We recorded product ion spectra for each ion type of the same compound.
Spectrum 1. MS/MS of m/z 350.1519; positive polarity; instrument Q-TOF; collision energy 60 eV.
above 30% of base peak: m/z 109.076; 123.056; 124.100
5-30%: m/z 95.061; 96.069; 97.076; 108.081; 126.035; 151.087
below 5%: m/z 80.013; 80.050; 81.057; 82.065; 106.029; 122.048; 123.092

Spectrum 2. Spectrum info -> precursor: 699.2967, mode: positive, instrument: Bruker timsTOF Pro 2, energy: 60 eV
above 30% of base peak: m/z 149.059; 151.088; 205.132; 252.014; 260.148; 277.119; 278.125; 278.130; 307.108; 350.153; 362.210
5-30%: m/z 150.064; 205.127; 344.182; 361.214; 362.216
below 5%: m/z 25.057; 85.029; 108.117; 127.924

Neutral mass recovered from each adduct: 349.1446 from 350.1519 as [M+H]+; 349.1447 from 699.2967 as [2M+H]+.
1. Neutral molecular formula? C17H20FN3O4
2. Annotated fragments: from the [M+H]+ precursor, 126.035 C6H5FNO+; 124.100 C7H12N2+; 123.056 C6H7N2O+; 109.076 C6H9N2+; 97.076 C5H9N2+
3. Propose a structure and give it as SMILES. CCn1nc(C)c(C(=O)Nc2ccc(OC(C)C(=O)O)c(F)c2)c1C
4. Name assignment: 2-[4-(1-ethyl-3,5-dimethyl-1H-pyrazole-4-amido)-2-fluorophenoxy]propanoic acid
